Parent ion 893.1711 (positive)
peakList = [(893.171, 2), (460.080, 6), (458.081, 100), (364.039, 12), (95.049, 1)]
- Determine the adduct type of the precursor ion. [2M+Na]+
- Anyone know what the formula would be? C21H22ClNO5S
- 2D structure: Cc1ccc(CN(C(=O)c2oc3cc(C)c(Cl)cc3c2C)C2CCS(=O)(=O)C2)o1
- Instrument: Bruker timsTOF Pro 2
- Collision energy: stepped 20/40/60 eV
- Collision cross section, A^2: 288.3
